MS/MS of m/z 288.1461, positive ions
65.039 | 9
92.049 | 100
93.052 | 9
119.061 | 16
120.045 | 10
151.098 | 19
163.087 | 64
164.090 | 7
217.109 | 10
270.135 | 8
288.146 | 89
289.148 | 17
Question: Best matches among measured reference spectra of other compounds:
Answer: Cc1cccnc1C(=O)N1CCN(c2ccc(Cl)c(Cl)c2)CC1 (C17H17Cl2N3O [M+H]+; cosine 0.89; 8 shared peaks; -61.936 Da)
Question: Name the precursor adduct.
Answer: [M+H]+
Question: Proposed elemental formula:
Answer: C14H17N5O2
Question: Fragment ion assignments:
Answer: 163.087 C9H11N2O+; 151.098 C7H11N4+; 92.049 C6H6N+
Question: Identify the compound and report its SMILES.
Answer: Cc1cccc(C(=O)N2CCOC(c3nc(C)n[nH]3)C2)n1
Question: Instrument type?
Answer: Bruker timsTOF Pro 2
Question: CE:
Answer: stepped 20/40/60 eV
Question: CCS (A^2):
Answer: 162.0
